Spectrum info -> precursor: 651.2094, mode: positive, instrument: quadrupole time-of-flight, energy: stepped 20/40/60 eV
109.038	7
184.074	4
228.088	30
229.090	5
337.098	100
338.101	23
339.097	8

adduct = [2M+Na]+
formula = C17H18N2O2S
smiles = CC(NC(=O)C(Sc1ccccc1)c1ccccc1)C(N)=O
